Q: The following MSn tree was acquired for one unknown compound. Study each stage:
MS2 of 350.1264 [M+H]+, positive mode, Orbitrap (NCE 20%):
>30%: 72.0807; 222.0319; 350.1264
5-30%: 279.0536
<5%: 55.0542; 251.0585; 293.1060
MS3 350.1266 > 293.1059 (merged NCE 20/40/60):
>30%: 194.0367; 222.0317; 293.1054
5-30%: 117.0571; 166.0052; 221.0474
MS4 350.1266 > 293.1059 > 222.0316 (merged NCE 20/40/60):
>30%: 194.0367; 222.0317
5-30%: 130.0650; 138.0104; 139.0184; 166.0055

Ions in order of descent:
C17H21ClN3O3+ -(C2H3NO)-> C15H18ClN2O2+ -(C4H9N)-> C11H9ClNO2+
Formula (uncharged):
C17H20ClN3O3
Structure, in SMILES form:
CC1(C)CNC(=O)CN1C(=O)c1cc(N2CCCC2=O)ccc1Cl
